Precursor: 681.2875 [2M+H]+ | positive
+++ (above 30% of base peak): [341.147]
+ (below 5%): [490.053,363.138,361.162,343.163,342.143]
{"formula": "C17H19F3N2O2", "fragments": "341.147 C17H20F3N2O2+", "instrument": "Bruker timsTOF Pro 2", "collision_energy": "20 eV", "ccs": "242.8"}
